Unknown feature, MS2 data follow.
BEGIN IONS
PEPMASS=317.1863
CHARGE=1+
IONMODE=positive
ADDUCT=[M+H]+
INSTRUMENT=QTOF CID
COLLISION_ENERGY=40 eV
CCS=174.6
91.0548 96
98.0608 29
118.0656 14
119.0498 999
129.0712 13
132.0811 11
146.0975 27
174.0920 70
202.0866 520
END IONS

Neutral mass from [M+H]+: 317.1863 - 1.0073 = 316.1790 Da.
Taking C18H24N2O3 from the 24 candidates at 10 ppm (+1.0 ppm error, RDBE 8).
How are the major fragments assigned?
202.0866 C12H12NO2+, loss of C6H13NO
174.0920 C11H12NO+, loss of C7H13NO2
119.0498 C8H7O+, loss of C10H18N2O2
91.0548 C7H7+, loss of C11H18N2O3; benzyl/tropylium
All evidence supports C18H24N2O3 with the connectivity CC1CN(C(=O)c2cccc(CN3CCCC3=O)c2)CCCO1.
Caveat: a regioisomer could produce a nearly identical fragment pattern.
